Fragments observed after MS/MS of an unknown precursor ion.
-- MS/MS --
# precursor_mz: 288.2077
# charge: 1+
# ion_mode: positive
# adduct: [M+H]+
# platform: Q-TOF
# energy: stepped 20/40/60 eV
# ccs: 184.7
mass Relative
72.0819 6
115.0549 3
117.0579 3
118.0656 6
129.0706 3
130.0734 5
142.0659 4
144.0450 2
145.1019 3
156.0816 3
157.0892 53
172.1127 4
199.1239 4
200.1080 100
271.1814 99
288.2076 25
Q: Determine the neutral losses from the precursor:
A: H3N (ammonia) to 271.1814
Q: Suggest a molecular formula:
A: C17H25N3O
Q: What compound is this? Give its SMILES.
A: CC(C)(CN)NC(=O)c1cc2cc(C(C)(C)C)ccc2[nH]1
Q: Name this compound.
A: N-(1-amino-2-methylpropan-2-yl)-5-tert-butyl-1H-indole-2-carboxamide
